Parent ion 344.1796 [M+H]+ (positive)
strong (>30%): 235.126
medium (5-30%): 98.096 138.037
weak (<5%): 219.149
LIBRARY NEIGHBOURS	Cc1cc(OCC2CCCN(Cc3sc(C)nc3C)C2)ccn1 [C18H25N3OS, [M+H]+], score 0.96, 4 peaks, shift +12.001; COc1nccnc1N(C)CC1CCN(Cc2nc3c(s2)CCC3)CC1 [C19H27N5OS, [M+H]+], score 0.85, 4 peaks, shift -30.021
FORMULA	C19H25N3OS
PRECURSOR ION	C19H26N3OS+
SMILES	C1CC(COc2ncccc2C)CCN1Cc1nc2c(s1)CCC2
INSTRUMENT	Orbitrap ID-X
COLLISION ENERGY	NCE 20
